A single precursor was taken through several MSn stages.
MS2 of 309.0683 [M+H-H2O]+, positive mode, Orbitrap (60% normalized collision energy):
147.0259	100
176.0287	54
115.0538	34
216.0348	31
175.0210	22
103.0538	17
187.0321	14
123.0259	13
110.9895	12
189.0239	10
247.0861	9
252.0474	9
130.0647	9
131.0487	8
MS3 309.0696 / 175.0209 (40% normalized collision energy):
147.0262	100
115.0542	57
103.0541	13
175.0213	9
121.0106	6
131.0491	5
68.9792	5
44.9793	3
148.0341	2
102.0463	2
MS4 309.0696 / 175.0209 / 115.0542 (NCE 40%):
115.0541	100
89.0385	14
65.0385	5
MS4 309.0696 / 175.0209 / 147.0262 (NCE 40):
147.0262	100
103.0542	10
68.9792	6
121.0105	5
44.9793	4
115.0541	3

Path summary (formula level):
C17H13N2O2S+, minus C7H6N2O gives C10H7OS+, minus COS gives C9H7+
C17H13N2O2S+, minus C7H6N2O gives C10H7OS+, minus CO gives C9H7S+
Proposed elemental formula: C17H14N2O3S. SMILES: c1(C(O)CNc2nc3ccccc3o2)ccc(-c2ccco2)s1.
